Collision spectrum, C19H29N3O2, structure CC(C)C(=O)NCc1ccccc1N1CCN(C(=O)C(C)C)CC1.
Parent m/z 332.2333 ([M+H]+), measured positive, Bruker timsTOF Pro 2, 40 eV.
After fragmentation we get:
175.124; 100 (C11H15N2+) / 163.124; 27 (C10H15N2+) / 146.097; 21 (C10H12N+) / 174.116; 20 (C11H14N2+) / 120.081; 19 (C8H10N+)
245.166; 17 (C15H21N2O+) / 140.108; 6 (C8H14NO+) / 132.081; 3 (C9H10N+) / 160.100; 3 (C10H12N2+) / 118.066; 3 (C8H8N+)
233.165; 2 (C14H21N2O+)
CCS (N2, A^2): 183.6
